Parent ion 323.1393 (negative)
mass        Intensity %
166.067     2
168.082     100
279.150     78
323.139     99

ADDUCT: [M-H]-
NEUTRAL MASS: 324.1474
FORMULA: C19H20N2O3
FRAGMENTS: 279.150 C18H19N2O-; 168.082 C12H10N-
NEUTRAL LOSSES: CO2 (carbon dioxide) to 279.150
SMILES: O=C(O)C1CCCN(C(=O)c2cc(C3CC3)nc3ccccc23)C1
INSTRUMENT: Bruker timsTOF Pro 2
COLLISION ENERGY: 20/40/60 eV combined
CCS: 190.9
